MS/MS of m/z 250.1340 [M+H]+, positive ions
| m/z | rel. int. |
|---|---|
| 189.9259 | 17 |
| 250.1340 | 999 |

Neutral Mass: 249.1266
Candidate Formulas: C16H15N3 (+0.5 ppm), C8H16F5N3 (+1.1 ppm), C6H13F2N9 (+2.1 ppm), C8H19N5O2S (+3.1 ppm); 5 CHNOPSFCl formulas within 5 ppm
Formula: C16H15N3
Instrument: Orbitrap ID-X
Collision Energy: NCE 20
